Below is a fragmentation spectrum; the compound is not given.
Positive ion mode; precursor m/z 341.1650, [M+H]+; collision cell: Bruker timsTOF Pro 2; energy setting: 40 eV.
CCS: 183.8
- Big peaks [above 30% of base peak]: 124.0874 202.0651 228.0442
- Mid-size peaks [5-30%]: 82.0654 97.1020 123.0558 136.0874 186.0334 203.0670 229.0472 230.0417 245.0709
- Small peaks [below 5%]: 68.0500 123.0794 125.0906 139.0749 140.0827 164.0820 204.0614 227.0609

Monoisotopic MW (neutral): 340.1569
Precursor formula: C15H25N4O3S+
Formula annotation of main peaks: 245.0709 C8H13N4O3S+; 228.0442 C8H10N3O3S+; 186.0334 C6H8N3O2S+; 124.0874 C6H10N3+; 97.1020 C7H13+
Give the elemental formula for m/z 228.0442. C8H10N3O3S+
What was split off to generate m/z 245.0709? C7H12
Which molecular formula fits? C15H24N4O3S
Total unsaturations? 6
Which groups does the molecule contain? amide, sulfone
SMILES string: C(=O)(CS(=O)(=O)c1nnc(C2CC2)n1C)NC1CCCCC1C
